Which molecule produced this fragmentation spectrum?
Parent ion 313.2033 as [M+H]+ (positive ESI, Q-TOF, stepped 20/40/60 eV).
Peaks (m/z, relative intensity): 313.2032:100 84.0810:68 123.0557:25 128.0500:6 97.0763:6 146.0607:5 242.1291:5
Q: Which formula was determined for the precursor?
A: C18H25N4O+
Q: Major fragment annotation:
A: 128.0500 C9H6N+, 123.0557 C6H7N2O+, 84.0810 C5H10N+
Q: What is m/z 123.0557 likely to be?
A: C6H7N2O+
Q: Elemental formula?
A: C18H24N4O
Q: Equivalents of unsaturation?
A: 9
Q: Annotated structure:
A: Cc1cc(C(=O)Nc2cccc(CCN3CCCC3)c2)n(C)n1
